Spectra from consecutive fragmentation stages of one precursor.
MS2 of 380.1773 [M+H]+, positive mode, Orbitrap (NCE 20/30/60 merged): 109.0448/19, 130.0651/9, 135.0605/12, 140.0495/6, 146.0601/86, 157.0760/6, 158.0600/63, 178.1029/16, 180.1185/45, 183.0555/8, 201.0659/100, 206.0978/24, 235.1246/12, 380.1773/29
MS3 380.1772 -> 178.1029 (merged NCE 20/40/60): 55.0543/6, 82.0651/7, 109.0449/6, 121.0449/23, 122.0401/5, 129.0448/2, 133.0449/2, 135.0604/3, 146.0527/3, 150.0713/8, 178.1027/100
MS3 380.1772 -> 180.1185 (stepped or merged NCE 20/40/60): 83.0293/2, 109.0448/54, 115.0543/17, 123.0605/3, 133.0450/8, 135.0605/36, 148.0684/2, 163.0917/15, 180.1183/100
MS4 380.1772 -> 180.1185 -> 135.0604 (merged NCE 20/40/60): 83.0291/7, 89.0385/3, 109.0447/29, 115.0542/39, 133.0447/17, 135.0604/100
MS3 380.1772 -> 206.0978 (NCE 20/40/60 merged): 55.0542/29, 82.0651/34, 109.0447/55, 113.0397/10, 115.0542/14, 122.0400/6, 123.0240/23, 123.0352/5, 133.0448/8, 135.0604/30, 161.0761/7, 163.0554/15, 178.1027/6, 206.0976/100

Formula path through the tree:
C22H23FN3O2+ -(C11H10N2O2)-> C11H13FN+
C22H23FN3O2+ -(C11H8N2O2)-> C11H15FN+ -(C2H7N)-> C9H8F+
C22H23FN3O2+ -(C10H10N2O)-> C12H13FNO+
Formula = C22H22FN3O2
Smiles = Fc1ccc(C2CCCCN2C(=O)NCc2c[nH]c(=O)c3ccccc23)cc1
